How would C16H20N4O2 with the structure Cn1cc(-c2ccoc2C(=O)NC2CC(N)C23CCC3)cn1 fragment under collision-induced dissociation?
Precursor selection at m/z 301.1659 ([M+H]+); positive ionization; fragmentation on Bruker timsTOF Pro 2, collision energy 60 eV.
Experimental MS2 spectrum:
30-100%: m/z 119.0614 [C7H7N2+]
5-30%: m/z 175.0510 [C9H7N2O2+], 160.0273 [C8H4N2O2+], 134.0241 [C7H4NO2+], 106.0295 [C6H4NO+], 92.0502 [C6H6N+], 91.0556 [C7H7+], 82.0662 [C5H8N+], 78.0350 [C5H4N+], 77.0397 [C6H5+]
0-5%: m/z 147.0558 [C8H7N2O+], 120.0451 [C7H6NO+], 118.0529 [C7H6N2+], 104.0378 [C6H4N2+], 94.0660 [C6H8N+], 80.0504 [C5H6N+]
Ion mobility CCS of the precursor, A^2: 174.4
